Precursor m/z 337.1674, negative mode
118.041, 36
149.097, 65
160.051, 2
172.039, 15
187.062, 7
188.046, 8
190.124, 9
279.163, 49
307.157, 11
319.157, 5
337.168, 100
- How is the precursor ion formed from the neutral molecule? [M-H]-
- If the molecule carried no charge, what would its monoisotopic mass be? 338.1743
- Which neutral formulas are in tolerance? C11H24ClFN8O (+0.3 ppm), C19H22N4O2 (+1.2 ppm), C12H19FN10O (+5.7 ppm), C12H27N4O5P (+8.2 ppm); 39 CHNOPSFCl formulas within 10 ppm
- Which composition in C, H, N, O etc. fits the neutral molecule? C19H22N4O2
- Connectivity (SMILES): c1cc(C)c(OCC(=O)NCc2nnc3ccccn23)cc1C(C)C
- Instrument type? Bruker timsTOF Pro 2
- Which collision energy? 20 eV
- Collision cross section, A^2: 180.0
